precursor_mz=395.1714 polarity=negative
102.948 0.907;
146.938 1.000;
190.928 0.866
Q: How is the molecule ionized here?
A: [M-H]-
Q: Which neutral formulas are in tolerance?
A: C20H28O8 (+0.7 ppm), C19H23F3N4O2 (+3.4 ppm), C13H25FN6O7 (+4.5 ppm), C24H26ClFN2 (+4.6 ppm); 53 CHNOPSFCl formulas within 5 ppm
Q: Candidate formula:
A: C20H28O8
Q: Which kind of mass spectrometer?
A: Orbitrap ID-X
Q: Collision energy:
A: stepped or merged NCE 20/30/60
